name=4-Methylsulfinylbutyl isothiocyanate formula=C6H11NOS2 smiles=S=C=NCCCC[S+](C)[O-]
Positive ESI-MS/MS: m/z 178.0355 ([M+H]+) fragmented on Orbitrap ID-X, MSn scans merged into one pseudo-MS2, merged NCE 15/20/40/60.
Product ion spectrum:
{44.9793, 0.10} "CHS+"
{55.0541, 0.25} "C4H7+"
{71.9900, 0.96} "C2H2NS+"
{114.0371, 1.00} "C5H8NS+"
{119.0524, 0.13} "C5H11OS+"
{178.0354, 0.05} "C6H12NOS2+"
